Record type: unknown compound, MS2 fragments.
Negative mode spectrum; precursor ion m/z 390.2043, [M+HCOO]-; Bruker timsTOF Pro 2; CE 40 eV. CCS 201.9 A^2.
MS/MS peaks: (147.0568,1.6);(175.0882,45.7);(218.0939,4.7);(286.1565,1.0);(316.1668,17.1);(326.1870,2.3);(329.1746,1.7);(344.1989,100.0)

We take [M+HCOO]-, so the intact neutral weighs 390.2043 - 44.9982 = 345.2061 Da.
Of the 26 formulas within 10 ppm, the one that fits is C19H27N3O3 (+2.5 ppm, RDBE 8).
Product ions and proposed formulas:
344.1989 C19H26N3O3-, loss of formic acid from the adduct (CH2O2)
316.1668 C17H22N3O3-, loss of C3H6O2
218.0939 C11H12N3O2-, loss of C9H16O3
175.0882 C10H11N2O-, loss of C10H17NO4
Fragment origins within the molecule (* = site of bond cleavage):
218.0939 *NC(=O)c1ccc2c(c1)NC(=O)CCN2C
175.0882 *c1ccc2c(c1)NC(=O)CCN2C
Record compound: 1-methyl-4-oxo-N-{[2-(propan-2-yl)oxolan-3-yl]methyl}-2,3,4,5-tetrahydro-1H-1,5-benzodiazepine-7-carboxamide [C19H27N3O3] CC(C)C1OCCC1CNC(=O)c1ccc2c(c1)NC(=O)CCN2C
A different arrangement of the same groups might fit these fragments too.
